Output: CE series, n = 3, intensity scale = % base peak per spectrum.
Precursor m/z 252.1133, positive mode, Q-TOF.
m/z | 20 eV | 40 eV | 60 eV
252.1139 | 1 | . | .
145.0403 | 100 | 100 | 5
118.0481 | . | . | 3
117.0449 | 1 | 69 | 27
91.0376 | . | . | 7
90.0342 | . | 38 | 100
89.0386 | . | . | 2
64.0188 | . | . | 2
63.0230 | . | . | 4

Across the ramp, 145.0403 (C8H5N2O+) is the base peak at the low end and 90.0342 (C6H4N+) at the high end.
ADDUCT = [M+H]+
FORMULA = C15H13N3O
SMILES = CN(C(=O)c1cccc2cn[nH]c12)c1ccccc1
NAME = N-methyl-N-phenyl-1H-indazole-7-carboxamide
